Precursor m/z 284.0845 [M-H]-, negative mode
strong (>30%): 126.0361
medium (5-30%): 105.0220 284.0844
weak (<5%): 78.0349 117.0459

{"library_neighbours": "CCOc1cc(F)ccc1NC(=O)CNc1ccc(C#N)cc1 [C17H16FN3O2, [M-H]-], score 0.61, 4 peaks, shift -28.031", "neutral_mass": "285.0914", "formula": "C15H12FN3O2", "fragments": "126.0361 C6H5FNO-; 117.0459 C7H5N2-; 105.0220 C6H3NO-", "groups": "amide, phenol, benzene ring, pyrazole, aryl fluoride", "smiles": "O=C(Cn1ncc2ccccc21)Nc1c(O)cccc1F", "instrument": "Bruker timsTOF Pro 2", "collision_energy": "20/40/60 eV combined", "ccs": "163.0"}
